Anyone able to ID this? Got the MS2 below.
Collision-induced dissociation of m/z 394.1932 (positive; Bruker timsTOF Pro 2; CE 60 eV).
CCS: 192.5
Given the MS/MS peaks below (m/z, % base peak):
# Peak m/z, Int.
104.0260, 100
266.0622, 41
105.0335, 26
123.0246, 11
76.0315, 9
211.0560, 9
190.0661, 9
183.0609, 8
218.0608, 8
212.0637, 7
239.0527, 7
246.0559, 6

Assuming [M+H]+, what neutral mass results? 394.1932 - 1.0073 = 393.1859 Da.
82 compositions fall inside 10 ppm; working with C23H24FN3O2 (+1.7 ppm; RDBE 13).
Interpretation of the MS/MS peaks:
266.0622 C16H9FNO2+, loss of C7H16N2
246.0559 C16H8NO2+, loss of C7H17FN2
105.0335 C7H5O+, loss of C16H20FN3O; benzoyl
Explained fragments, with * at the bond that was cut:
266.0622 *C(=O)c1ccccc1-c1ncc(-c2ccccc2F)o1
246.0559 *C(=O)c1ccccc1-c1ncc(-c2ccccc2*)o1
105.0335 *C(=O)c1ccccc1*
Formula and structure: C23H24FN3O2; C1C(CNC)CCCN1C(=O)c1ccccc1-c1ncc(-c2ccccc2F)o1
